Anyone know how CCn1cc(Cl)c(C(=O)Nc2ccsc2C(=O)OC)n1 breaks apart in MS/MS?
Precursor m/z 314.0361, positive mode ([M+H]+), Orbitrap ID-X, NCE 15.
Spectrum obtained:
157.0162 112
175.0267 138
282.0097 999
296.0254 42
314.0360 84
